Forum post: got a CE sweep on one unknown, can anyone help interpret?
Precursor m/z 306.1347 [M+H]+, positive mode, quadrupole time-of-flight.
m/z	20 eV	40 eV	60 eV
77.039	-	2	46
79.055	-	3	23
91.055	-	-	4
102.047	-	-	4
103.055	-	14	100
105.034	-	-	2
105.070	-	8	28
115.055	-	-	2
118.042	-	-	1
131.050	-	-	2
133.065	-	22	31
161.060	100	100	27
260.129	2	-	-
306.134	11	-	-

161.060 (C10H9O2+) dominates at low energy and 103.055 (C8H7+) at high energy.
Which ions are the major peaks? 161.060 C10H9O2+, 133.065 C9H9O+, 105.070 C8H9+, 103.055 C8H7+, 79.055 C6H7+, 77.039 C6H5+
What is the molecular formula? C16H19NO5
Annotated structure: CC1CN(C(=O)c2ccc3c(c2)CCOC3)CC(C(=O)O)O1
